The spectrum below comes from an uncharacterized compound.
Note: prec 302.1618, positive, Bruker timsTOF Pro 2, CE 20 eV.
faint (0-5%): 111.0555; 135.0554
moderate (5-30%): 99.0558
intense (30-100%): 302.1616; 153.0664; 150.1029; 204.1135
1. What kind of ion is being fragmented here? [M+H]+
2. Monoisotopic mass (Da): 301.1539
3. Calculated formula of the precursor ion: C15H20N5O2+
4. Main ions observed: 204.1135 C11H14N3O+; 153.0664 C7H9N2O2+; 150.1029 C8H12N3+
5. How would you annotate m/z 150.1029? C8H12N3+
6. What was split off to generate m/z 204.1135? C4H6N2O
7. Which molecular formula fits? C15H19N5O2
8. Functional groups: amide
9. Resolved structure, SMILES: n1c(C2CC2)nn(CCC(=O)Nc2cc(C)on2)c1C1CC1
10. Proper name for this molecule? 3-(3,5-dicyclopropyl-1H-1,2,4-triazol-1-yl)-N-(5-methyl-1,2-oxazol-3-yl)propanamide
